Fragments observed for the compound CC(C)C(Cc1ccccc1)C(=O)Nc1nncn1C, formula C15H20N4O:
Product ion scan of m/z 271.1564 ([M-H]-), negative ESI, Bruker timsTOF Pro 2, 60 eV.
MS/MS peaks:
83.0366,53 <C2H3N4-> | 97.0561,87 | 109.0414,1000
